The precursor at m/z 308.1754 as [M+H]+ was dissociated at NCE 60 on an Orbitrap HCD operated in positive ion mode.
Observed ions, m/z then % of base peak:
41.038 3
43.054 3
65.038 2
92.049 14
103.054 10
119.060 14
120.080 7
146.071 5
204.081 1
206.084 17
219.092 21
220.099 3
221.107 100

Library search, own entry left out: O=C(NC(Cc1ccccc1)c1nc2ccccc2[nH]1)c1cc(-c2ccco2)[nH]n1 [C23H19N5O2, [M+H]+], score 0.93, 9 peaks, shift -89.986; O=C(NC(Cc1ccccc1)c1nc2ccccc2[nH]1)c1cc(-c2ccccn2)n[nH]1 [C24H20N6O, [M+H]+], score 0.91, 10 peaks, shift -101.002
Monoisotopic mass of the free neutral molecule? 307.1685
Formula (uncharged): C19H21N3O
Ion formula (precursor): C19H22N3O+
Please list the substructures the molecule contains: amide; benzene ring; imidazole
Structural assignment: CC(C)C(=O)NC(Cc1ccccc1)c1nc2ccccc2[nH]1
Structure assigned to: N-[1-(1H-benzimidazol-2-yl)-2-phenylethyl]-2-methylpropanamide
